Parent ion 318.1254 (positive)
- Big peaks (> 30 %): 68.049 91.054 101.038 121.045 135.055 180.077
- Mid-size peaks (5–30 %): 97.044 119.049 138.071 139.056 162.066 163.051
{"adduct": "[M+H]+", "neutral_mass": "317.1176", "candidate_formulas": "C16H16FN3O3 (+1.7 ppm), C15H21ClFNO3 (-4.0 ppm), C11H16F5N3O2 (+5.9 ppm), C14H15F4N3O (+9.5 ppm); 50 CHNOPSFCl formulas within 10 ppm", "formula": "C16H16FN3O3", "fragments": "180.077 C8H10N3O2+, 139.056 C8H8FO+, 135.055 C7H7N2O+, 121.045 C8H6F+, 119.049 C8H7O+, 101.038 C8H5+, 97.044 C6H6F+, 91.054 C7H7+", "smiles": "O=C(NC(CO)c1cccc(F)c1)c1cc(=O)[nH]c(C2CC2)n1", "instrument": "Bruker timsTOF Pro 2", "collision_energy": "40 eV", "ccs": "181.2"}
